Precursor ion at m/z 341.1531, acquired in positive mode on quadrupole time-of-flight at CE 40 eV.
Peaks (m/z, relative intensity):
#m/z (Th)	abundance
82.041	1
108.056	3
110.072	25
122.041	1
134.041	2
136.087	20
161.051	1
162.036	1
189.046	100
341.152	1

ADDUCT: [M+H]+
FORMULA: C17H17FN6O
SMILES: CC(NC(=O)c1cnn(-c2ccccc2F)c1)c1nnc2n1CCC2
NAME: 1-(2-fluorophenyl)-N-(1-{5H,6H,7H-pyrrolo[2,1-c][1,2,4]triazol-3-yl}ethyl)-1H-pyrazole-4-carboxamide
